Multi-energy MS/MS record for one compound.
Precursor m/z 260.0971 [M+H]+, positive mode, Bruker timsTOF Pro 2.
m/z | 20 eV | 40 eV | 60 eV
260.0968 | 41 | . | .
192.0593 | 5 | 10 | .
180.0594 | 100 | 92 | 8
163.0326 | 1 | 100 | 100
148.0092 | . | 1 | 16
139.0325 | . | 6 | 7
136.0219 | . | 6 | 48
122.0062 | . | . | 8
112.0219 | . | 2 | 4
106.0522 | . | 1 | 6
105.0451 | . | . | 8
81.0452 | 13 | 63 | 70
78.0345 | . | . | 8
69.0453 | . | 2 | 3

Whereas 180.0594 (C8H10N3S+) is the most intense fragment under gentle conditions, 163.0326 (C8H7N2S+) prevails under harsh ones.
Proposed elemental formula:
C12H13N5S
What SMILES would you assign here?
Cc1nc(NCc2ncc[nH]2)c2c(C)csc2n1
